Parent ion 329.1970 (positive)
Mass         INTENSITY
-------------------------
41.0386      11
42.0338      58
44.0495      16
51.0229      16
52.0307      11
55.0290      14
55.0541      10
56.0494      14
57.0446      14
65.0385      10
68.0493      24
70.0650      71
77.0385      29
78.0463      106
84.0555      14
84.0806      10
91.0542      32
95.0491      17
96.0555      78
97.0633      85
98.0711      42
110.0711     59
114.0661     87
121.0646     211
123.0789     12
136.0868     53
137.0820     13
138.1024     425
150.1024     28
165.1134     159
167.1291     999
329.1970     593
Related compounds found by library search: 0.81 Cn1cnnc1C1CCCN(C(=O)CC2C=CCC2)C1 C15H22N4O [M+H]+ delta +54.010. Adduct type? [M+H]+. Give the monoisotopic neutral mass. 328.1899. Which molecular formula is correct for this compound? C18H24N4O2. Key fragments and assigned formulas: 167.1291 C8H15N4+, 138.1024 C7H12N3+, 121.0646 C8H9O+. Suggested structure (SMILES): COc1ccc(CCC(=O)N2CCCC(c3n[nH]c(C)n3)C2)cc1. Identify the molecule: 3-(4-METHOXYPHENYL)-1-[3-(5-METHYL-4H-1,2,4-TRIAZOL-3-YL)PIPERIDIN-1-YL]PROPAN-1-ONE. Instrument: Orbitrap ID-X, MSn scans merged into one pseudo-MS2. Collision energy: merged NCE 20/40/45/60.
